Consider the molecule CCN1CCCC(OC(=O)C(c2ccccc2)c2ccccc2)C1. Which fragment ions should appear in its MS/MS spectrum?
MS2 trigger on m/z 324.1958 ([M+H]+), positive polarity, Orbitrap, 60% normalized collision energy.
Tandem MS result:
55.0542; 2% | 56.0494; 7% | 58.0650; 6% | 84.0807; 43% | 112.1120; 50% | 130.1227; 2% | 152.0622; 15% | 165.0702; 17% | 166.0780; 6% | 167.0858; 100%
